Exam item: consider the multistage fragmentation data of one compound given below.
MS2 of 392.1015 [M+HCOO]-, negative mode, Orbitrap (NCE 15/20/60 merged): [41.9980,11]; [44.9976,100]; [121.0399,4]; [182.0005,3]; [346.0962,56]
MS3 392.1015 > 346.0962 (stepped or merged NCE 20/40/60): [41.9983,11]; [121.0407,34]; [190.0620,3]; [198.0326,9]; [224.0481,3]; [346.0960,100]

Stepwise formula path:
C18H19ClN3O5- -(CH2O2)-> C17H17ClN3O3-
Proposed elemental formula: C17H18ClN3O3
Translate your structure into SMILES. CCOc1ccc(C(=O)NCCNC(=O)c2ccccn2)cc1Cl
